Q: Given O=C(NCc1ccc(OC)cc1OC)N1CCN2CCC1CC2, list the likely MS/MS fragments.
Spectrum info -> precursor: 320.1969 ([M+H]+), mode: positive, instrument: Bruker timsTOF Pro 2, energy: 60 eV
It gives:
dominant: 121.0652 [C8H9O+], 91.0545 [C7H7+] | intermediate: 151.0758 [C9H11O2+], 106.0418, 84.0809 [C5H10N+], 78.0464 [C6H6+], 77.0390 [C6H5+], 72.0814 [C4H10N+] | minor: 82.0653 [C5H8N+], 65.0392 [C5H5+]
